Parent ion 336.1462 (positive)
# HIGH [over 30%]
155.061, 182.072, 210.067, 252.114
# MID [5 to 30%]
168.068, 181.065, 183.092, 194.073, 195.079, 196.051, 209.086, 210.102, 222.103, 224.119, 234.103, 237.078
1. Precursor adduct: [M+H]+
2. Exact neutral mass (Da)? 335.1382
3. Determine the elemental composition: C18H17N5O2
4. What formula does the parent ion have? C18H18N5O2+
5. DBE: 13
6. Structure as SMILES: Cc1nnc(C2CN(c3c(C#N)cnc4ccccc34)CC(C)O2)o1
7. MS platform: Bruker timsTOF Pro 2
8. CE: 40 eV
9. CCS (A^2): 179.9
